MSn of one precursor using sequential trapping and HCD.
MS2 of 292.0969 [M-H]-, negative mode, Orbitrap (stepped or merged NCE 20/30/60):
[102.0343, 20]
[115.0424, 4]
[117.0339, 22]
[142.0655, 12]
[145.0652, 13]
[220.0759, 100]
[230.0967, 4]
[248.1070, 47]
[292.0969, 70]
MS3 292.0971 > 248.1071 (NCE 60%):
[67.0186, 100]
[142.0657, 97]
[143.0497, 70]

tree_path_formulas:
C18H14NO3- -(CO2)-> C17H14NO-
Q: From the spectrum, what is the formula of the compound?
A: C18H15NO3
Q: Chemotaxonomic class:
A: Oxazoles
Q: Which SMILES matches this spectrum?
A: O=C(O)CCc1nc(-c2ccccc2)c(-c2ccccc2)o1
Q: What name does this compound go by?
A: oxaprozin
